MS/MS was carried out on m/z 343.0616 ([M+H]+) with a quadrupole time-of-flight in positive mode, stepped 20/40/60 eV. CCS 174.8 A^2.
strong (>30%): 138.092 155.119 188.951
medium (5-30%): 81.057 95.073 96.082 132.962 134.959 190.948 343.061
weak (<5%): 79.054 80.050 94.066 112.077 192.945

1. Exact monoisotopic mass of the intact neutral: 342.0538
2. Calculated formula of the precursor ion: C15H17Cl2N2O3+
3. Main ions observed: 188.951 C7H3Cl2O2+, 155.119 C8H15N2O+, 138.092 C8H12NO+
4. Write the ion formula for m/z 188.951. C7H3Cl2O2+
5. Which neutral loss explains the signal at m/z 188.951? C8H14N2O
6. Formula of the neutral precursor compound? C15H16Cl2N2O3
7. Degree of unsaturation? 8
8. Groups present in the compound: amide; phenol; benzene ring; aryl chloride
9. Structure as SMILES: Cc1noc(C)c1CC(C)NC(=O)c1c(O)cc(Cl)cc1Cl
